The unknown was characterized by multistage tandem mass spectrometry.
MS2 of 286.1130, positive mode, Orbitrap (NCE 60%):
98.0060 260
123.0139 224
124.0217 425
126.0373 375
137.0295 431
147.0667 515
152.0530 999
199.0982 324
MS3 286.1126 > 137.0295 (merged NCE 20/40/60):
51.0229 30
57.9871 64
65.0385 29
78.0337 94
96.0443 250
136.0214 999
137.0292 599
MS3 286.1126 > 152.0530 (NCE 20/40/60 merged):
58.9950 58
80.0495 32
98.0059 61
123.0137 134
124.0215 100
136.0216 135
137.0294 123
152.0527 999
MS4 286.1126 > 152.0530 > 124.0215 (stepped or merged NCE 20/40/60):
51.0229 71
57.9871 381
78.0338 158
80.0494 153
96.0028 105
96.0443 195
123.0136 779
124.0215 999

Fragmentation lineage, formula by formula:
C14H16N5S+ -(C7H9N4)-> C7H7NS+
C14H16N5S+ -(C6H6N4)-> C8H10NS+ -(C2H4)-> C6H6NS+
adduct	[M+H]+
formula	C14H15N5S
smiles	n1cnc(N2CCC(c3nccs3)CC2)c2cc[nH]c12
